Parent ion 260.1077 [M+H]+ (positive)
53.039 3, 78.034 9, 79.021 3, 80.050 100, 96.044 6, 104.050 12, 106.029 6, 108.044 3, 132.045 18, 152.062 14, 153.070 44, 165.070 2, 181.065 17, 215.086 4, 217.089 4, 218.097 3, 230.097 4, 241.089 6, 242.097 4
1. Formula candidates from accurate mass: C7H18FN3O4S (+0.8 ppm), C15H14FNO2 (-1.7 ppm), C18H13NO (+2.7 ppm), C8H14FN7S (-4.3 ppm); 9 CHNOPSFCl formulas within 5 ppm
2. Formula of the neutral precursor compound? C18H13NO
3. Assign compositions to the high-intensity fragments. 181.065 C13H9O+; 153.070 C12H9+; 152.062 C12H8+; 132.045 C8H6NO+; 80.050 C5H6N+
4. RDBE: 13
5. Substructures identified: ketone, benzene ring, pyridine
6. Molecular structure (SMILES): O=C(C=Cc1ccc2ccccc2c1)c1cccnc1
7. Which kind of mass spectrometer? Orbitrap ID-X
8. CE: NCE 60
